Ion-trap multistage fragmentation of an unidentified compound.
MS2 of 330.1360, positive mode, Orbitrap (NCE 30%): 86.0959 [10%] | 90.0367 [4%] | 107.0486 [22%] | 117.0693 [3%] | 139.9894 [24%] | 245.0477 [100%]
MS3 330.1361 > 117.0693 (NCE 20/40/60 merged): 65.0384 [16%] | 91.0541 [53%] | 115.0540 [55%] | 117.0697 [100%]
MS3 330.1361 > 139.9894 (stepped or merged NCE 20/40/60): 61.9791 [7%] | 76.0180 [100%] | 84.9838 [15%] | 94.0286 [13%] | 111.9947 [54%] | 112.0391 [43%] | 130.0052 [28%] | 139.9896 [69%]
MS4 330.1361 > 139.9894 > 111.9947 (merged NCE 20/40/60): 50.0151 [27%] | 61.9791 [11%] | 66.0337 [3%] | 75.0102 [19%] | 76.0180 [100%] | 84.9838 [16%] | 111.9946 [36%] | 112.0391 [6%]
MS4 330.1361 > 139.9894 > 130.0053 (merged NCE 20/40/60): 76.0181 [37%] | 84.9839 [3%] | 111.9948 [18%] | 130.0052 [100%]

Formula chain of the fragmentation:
C18H21ClN3O+ -(C9H12ClN3O)-> C9H9+
C18H21ClN3O+ -(C12H18N2)-> C6H3ClNO+ -(CO)-> C5H3ClN+
Which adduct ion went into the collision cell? [M+H]+
Which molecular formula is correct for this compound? C18H20ClN3O
Which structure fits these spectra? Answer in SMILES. O=C(Nc1ccc(CN2CCCCC2)cc1)c1cccnc1Cl
